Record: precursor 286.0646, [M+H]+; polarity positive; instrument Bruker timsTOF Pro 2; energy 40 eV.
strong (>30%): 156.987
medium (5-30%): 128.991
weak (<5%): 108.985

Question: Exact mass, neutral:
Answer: 285.0568
Question: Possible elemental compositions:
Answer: C13H13ClFNO3 (+1.8 ppm), C12H16NO3PS (-5.4 ppm), C6H16ClN7S2 (-8.4 ppm), C10H7N9S (+9.9 ppm); 42 CHNOPSFCl formulas within 10 ppm
Question: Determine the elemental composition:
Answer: C13H13ClFNO3
Question: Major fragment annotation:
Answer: 156.987 C7H3ClFO+, 128.991 C6H3ClF+
Question: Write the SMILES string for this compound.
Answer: O=C(O)C1CCCN(C(=O)c2cccc(F)c2Cl)C1
